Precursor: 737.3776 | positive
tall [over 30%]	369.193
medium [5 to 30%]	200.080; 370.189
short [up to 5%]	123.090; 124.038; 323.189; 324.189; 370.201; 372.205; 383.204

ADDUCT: [2M+H]+
FORMULA: C20H24N4O3
SMILES: Cc1nc(C)n(-c2ccc(C(=O)N3C(C(=O)O)CC4CCCCC43)cc2)n1
INSTRUMENT: Bruker timsTOF Pro 2
COLLISION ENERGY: 40 eV
CCS: 278.0
